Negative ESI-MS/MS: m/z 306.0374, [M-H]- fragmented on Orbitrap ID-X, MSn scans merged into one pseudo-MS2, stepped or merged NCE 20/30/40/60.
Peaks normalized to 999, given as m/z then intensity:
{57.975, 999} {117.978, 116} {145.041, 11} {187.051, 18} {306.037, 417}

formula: C13H13N3O2S2
smiles: O=c1[nH]c2ccccc2c(=O)n1CCSC1=NCCS1
name: 3-[2-(4,5-dihydro-1,3-thiazol-2-ylsulfanyl)ethyl]-2,4(1H,3H)-quinazolinedione
